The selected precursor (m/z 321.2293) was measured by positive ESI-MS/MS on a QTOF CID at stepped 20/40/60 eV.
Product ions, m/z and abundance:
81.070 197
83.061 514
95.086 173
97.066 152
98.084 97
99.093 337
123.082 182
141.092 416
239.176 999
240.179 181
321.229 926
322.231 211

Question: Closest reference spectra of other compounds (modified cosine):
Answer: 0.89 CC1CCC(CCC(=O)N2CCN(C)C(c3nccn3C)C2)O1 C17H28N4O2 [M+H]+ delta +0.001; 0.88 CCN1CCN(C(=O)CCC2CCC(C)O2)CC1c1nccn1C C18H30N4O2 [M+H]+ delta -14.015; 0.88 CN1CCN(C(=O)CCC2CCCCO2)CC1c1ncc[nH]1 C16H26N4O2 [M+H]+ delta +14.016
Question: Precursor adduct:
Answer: [M+H]+
Question: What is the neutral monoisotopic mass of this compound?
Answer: 320.2212
Question: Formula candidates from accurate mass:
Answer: C14H29FN4O3 (-1.1 ppm), C17H28N4O2 (+2.5 ppm), C15H33N2O3P (-2.7 ppm), C16H33ClN2O2 (-3.2 ppm), C16H32O6 (+6.7 ppm); 11 CHNOPSFCl formulas within 10 ppm
Question: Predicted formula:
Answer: C17H28N4O2
Question: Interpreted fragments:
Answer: 239.176 C13H23N2O2+, 141.092 C8H13O2+, 83.061 C4H7N2+
Question: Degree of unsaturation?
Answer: 6
Question: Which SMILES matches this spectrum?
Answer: CN1CCN(C(=O)CCC2CCCCO2)CC1c1nccn1C
Question: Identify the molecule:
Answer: 1-[4-methyl-3-(1-methyl-1H-imidazol-2-yl)piperazin-1-yl]-3-(oxan-2-yl)propan-1-one
